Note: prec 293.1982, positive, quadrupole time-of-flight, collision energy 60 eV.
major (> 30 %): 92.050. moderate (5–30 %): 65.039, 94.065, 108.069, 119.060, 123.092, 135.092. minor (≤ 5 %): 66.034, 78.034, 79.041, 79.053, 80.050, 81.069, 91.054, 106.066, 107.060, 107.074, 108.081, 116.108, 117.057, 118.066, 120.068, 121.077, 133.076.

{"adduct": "[M+H]+", "formula": "C15H24N4O2", "smiles": "CN(C)c1ncccc1CNC(=O)N1CCC(CO)CC1"}
